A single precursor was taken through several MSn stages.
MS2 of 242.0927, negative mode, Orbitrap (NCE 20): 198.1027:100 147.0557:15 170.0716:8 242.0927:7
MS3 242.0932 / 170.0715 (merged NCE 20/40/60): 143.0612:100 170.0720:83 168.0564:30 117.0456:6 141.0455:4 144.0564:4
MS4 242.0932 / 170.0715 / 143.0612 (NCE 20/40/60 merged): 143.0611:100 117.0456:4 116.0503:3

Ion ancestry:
C13H12N3O2-, minus C3H4O2 gives C10H8N3-, minus CHN gives C9H7N2-
1. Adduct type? [M-H]-
2. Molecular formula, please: C13H13N3O2
3. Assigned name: 1-(quinazolin-4-yl)pyrrolidine-2-carboxylic acid
4. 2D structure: O=C(O)C1CCCN1c1ncnc2ccccc12
